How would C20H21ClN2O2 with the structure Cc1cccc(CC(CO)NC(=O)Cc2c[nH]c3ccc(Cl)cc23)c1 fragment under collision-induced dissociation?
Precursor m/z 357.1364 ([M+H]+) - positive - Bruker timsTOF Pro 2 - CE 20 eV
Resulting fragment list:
mz,height %
105.0703,17
131.0861,35
148.1128,27
164.0270,20
166.1234,100
339.1258,28
357.1367,57
